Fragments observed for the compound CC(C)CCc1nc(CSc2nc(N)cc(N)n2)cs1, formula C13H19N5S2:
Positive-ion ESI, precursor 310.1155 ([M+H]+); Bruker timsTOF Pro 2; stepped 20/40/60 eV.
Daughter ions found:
#m/z	height	assignment
310.1160	100	C13H20N5S2+
251.1320	3
170.0816	5
168.0850	63	C9H14NS+
125.0298	9	C6H7NS+
112.0219	24	C5H6NS+
98.0967	3
81.0700	6
70.9951	26
